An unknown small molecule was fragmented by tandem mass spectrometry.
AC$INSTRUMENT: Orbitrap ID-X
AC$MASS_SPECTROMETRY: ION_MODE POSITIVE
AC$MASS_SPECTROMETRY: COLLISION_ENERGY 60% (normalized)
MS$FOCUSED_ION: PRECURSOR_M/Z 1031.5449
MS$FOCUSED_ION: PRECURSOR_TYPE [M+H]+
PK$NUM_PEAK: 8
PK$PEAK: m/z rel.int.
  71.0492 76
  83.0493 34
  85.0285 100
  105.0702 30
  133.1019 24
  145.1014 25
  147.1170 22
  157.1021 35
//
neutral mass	1030.5349
precursor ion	C51H83O21+
fragments	85.0285 C4H5O2+, 83.0493 C5H7O+, 71.0492 C4H7O+
formula	C51H82O21
rdbe	11
class	Steroids and steroid derivatives / Steroidal glycosides
np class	Terpenoids > Steroids
groups	alcohol, glycoside, steroid-type tetracycle
smiles	CC1=C(CCC(C)COC2OC(CO)C(O)C(O)C2O)OC2CC3C4CC=C5CC(OC6OC(CO)C(OC7OC(C)C(O)C(O)C7O)C(O)C6OC6OC(C)C(O)C(O)C6O)CCC5(C)C4CCC3(C)C12
name	Pseudoprotodioscin
reported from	Smilax china, Dioscorea panthaica and others
